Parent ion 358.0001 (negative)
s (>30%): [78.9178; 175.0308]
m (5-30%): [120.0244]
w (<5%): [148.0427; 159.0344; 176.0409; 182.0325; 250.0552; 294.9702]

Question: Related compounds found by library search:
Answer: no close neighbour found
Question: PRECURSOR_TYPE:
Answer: [M-H]-
Question: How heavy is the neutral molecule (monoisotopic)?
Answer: 359.0070
Question: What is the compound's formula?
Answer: C16H11BrFN3O
Question: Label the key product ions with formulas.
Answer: 78.9178 Br-
Question: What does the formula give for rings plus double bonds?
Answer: 12
Question: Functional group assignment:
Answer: amide, benzene ring, pyrazole, aryl fluoride, aryl bromide
Question: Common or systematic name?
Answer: 3-bromo-N-[1-(2-fluorophenyl)-1H-pyrazol-4-yl]benzamide
Question: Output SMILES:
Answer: N(C(=O)c1cccc(Br)c1)c1cnn(-c2ccccc2F)c1
Question: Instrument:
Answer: Bruker timsTOF Pro 2
Question: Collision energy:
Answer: 40 eV
Question: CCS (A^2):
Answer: 187.7
